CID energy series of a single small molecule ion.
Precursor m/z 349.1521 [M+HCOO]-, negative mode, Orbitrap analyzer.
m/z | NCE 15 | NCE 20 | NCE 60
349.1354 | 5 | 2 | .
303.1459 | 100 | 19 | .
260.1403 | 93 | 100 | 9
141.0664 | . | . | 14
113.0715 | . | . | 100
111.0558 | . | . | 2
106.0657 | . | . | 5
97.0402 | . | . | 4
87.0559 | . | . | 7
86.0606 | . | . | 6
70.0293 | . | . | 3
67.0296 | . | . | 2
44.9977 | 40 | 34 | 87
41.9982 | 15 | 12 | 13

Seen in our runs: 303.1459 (C15H19N4O3-) tops the low-energy scan, 113.0715 (C5H9N2O-) tops the high-energy scan.
Dominant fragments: 303.1459 C15H19N4O3-; 260.1403 C14H18N3O2-; 141.0664 C6H9N2O2-; 113.0715 C5H9N2O-; 41.9982 CNO-
Which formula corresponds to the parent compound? C15H20N4O3
Resolved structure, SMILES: Cc1ccc(N2CCC(NC(=O)C(C)NC(N)=O)C2=O)cc1
